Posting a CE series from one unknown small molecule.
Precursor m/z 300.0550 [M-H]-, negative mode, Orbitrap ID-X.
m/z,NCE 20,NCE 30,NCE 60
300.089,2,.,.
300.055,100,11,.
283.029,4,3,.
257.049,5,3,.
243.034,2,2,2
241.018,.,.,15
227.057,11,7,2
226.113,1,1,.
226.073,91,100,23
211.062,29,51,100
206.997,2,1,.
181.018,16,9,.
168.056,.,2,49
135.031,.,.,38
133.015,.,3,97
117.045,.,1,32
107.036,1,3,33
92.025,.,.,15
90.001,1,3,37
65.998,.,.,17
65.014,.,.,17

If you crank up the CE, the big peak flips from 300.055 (C13H10N5O2S-) to 211.062 (C11H7N4O-).
1. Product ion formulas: 241.018 C11H5N4OS-; 211.062 C11H7N4O-; 181.018 C6H5N4OS-; 135.031 C5H3N4O-; 133.015 C5HN4O-; 107.036 C4H3N4-; 90.001 C2H4NOS-
2. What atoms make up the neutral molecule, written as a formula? C13H11N5O2S
3. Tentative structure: NC(=O)CSc1nc2[nH]ncc2c(=O)n1-c1ccccc1
